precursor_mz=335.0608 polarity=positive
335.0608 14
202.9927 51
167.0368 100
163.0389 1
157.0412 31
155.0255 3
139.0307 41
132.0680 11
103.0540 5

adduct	[M+H]+
neutral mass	334.0543
formula	C16H15ClN2O2S
smiles	Cc1cc(S(=O)(=O)n2c(C)nc3ccccc32)c(C)cc1Cl
instrument	Orbitrap ID-X
collision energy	NCE 30
